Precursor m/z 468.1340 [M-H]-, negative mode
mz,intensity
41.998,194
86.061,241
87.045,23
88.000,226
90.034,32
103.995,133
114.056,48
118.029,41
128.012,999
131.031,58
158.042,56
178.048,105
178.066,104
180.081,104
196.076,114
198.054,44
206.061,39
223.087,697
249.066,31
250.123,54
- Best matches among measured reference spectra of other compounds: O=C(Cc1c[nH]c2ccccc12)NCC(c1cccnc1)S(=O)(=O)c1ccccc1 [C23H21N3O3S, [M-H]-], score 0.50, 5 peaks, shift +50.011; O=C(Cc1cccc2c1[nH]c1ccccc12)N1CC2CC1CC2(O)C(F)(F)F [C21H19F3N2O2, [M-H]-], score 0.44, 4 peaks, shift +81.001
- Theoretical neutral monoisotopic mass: 469.1425
- Possible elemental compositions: C22H20F5N3O3 (-2.6 ppm), C17H26F3N5O3S2 (-3.5 ppm), C16H29Cl2N7O3S (-3.6 ppm), C18H30F2N3O3PS2 (-4.6 ppm), C25H22F3N3OS (-4.9 ppm); 149 CHNOPSFCl formulas within 5 ppm
- Formula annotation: C22H20F5N3O3
- Substructure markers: 41.998 = cyanate
- Into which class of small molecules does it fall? Dibenzazepines
- Anyone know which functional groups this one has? amide; lactam; benzene ring; trifluoromethyl
- Please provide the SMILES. CC(C)(C(=O)NCC(F)(F)C(F)(F)F)C(=O)NC1C(=O)Nc2ccccc2-c2ccccc21
- Instrument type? Orbitrap ID-X
- Which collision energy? NCE 60%
